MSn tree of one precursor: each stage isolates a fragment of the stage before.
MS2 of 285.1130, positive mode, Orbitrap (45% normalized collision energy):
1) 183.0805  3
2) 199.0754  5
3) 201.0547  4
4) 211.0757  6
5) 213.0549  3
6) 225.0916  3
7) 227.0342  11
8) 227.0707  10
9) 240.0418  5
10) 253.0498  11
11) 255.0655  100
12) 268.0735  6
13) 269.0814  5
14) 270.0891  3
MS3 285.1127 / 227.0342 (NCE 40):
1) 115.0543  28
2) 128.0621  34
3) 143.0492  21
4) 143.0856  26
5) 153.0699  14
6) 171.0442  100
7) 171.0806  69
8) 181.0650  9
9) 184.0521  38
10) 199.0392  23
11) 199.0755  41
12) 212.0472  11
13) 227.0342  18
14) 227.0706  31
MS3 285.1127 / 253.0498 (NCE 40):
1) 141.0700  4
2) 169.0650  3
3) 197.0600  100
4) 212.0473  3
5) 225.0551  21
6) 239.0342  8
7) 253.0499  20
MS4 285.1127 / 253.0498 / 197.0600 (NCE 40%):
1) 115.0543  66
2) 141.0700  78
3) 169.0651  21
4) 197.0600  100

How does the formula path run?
C17H17O4+, minus C4H10 gives C13H7O4+
C17H17O4+, minus C2H8 gives C15H9O4+, minus C2O2 gives C13H9O2+
{"adduct": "[M+H]+", "formula": "C17H16O4", "smiles": "C=CC(C)(C)c1c2ccoc2c(OC)c2oc(=O)ccc12", "name": "Benahorin", "reported_from": "Ruta pinnata"}
